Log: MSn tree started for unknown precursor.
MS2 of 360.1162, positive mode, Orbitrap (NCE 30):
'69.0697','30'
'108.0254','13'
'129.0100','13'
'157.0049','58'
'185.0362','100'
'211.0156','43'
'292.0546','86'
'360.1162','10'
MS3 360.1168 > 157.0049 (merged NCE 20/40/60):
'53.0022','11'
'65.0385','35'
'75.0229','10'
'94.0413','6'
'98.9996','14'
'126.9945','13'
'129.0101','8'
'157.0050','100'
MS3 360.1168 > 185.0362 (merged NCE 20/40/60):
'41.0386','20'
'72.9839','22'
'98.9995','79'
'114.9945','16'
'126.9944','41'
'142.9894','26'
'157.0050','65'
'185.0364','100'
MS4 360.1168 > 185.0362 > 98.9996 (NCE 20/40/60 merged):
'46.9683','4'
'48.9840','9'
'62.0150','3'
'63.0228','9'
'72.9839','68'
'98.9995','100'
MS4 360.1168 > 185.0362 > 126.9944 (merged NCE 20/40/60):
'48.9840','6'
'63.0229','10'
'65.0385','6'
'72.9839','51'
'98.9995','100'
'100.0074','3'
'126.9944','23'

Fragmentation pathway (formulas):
C17H21ClF2NO3+ -(C10H15F2NO)-> C7H6ClO2+
C17H21ClF2NO3+ -(C8H11F2NO)-> C9H10ClO2+ -(C4H6O2)-> C5H4Cl+
C17H21ClF2NO3+ -(C8H11F2NO)-> C9H10ClO2+ -(C3H6O)-> C6H4ClO+
Adduct	[M+H]+
Formula	C17H20ClF2NO3
Smiles	O=C(c1cc(Cl)c2c(c1)OCCCO2)N(CC(F)F)CC1CCC1
Name	9-chloro-N-(cyclobutylmethyl)-N-(2,2-difluoroethyl)-3,4-dihydro-2H-1,5-benzodioxepine-7-carboxamide
